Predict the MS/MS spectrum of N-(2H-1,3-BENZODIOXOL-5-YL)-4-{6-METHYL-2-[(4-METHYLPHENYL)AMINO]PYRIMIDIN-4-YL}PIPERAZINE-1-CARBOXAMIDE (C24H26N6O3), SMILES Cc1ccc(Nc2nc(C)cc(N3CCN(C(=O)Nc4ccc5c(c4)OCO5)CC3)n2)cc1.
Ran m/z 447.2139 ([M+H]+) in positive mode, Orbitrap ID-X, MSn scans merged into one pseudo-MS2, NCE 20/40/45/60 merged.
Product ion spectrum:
- Dominant (30-100%): 241.1448	284.1872
- Intermediate (5-30%): 44.0495	198.1025	214.1339	310.1663	447.2137
- Minor (0-5%): 70.0650
